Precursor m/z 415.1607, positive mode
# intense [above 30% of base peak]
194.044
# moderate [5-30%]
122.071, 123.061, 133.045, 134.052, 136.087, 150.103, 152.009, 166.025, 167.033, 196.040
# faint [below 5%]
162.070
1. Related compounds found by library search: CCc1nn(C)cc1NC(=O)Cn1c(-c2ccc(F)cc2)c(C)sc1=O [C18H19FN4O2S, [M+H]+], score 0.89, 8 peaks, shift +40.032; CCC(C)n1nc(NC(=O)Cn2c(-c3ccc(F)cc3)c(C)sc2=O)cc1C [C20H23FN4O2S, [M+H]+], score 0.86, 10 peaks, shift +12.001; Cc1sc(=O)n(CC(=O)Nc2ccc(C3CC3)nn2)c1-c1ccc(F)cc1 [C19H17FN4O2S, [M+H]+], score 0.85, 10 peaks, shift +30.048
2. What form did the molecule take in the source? [M+H]+
3. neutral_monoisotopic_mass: 414.1526
4. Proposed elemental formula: C21H23FN4O2S
5. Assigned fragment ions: 194.044 C10H9FNS+; 150.103 C8H12N3+; 136.087 C7H10N3+
6. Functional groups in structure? amide; benzene ring; pyridine; thiazole; aryl fluoride
7. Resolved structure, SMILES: CCN(CC)c1ccc(NC(=O)Cn2c(-c3ccc(F)cc3)c(C)sc2=O)cn1
8. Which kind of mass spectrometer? Bruker timsTOF Pro 2
9. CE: 60 eV
10. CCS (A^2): 207.9
